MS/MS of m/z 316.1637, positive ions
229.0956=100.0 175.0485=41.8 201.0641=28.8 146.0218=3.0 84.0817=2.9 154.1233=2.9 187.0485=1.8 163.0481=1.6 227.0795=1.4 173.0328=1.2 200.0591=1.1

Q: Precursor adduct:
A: [M+H]+
Q: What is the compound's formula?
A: C15H20F3N3O
Q: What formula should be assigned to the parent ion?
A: C15H21F3N3O+
Q: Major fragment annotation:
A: 229.0956 C11H12F3N2+, 201.0641 C9H8F3N2+, 175.0485 C7H6F3N2+
Q: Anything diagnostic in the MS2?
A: 84.0817 = tetrahydropyridinium (piperidine type)
Q: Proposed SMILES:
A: CCCC(=O)NC1CCCN(c2cc(C(F)(F)F)ccn2)C1
Q: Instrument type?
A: Bruker timsTOF Pro 2
Q: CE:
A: 40 eV
Q: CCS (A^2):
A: 170.2
